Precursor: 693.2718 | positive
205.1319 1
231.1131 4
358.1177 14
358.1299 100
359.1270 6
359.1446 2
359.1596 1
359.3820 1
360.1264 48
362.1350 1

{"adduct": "[2M+Na]+", "formula": "C17H22ClN3O2", "precursor_ion": "C34H44Cl2N6NaO4+", "fragments": "231.1131 C13H15N2O2+", "smiles": "C1CCC(NC(=O)Cc2ccc(Cl)cn2)(C(=O)NCC2CC2)C1", "name": "1-[2-(5-chloropyridin-2-yl)acetamido]-N-(cyclopropylmethyl)cyclopentane-1-carboxamide", "instrument": "Bruker timsTOF Pro 2", "collision_energy": "60 eV", "ccs": "268.2"}
